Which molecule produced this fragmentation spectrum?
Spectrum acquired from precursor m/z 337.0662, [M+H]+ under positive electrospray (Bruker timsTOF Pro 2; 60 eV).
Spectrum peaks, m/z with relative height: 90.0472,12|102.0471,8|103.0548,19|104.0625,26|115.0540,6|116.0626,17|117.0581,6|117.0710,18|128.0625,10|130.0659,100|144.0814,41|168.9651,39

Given [M+H]+, one obtains M = 337.0662 - 1.0073 = 336.0589 Da.
Allowing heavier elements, C14H17BrN4O fits at +1.0 ppm (RDBE 8).
Fragment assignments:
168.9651 C7H6Br+, loss of C7H12N4O
144.0814 C10H10N+, loss of C4H8BrN3O
130.0659 C9H8N+, loss of C5H10BrN3O
104.0625 C8H8+, loss of C6H10BrN4O
103.0548 C8H7+, loss of C6H11BrN4O
Here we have 2-(2-bromophenyl)-4-[(1-methyl-1H-1,2,3-triazol-5-yl)methyl]morpholine, C14H17BrN4O, whose SMILES is Cn1nncc1CN1CCOC(c2ccccc2Br)C1.
Stereochemistry: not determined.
